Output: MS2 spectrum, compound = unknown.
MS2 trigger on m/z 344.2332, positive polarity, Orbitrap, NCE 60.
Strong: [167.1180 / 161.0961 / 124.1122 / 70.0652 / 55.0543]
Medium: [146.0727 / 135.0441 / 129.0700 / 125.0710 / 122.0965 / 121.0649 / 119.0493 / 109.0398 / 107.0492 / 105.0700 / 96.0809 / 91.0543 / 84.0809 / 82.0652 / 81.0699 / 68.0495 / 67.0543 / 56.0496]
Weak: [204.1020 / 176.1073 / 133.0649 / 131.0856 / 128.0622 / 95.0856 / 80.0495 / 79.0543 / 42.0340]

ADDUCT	[M+H]+
FORMULA	C20H29N3O2
SMILES	COc1ccc(C2CCN(C(=O)NC3CCN(C4CC4)CC3)C2)cc1
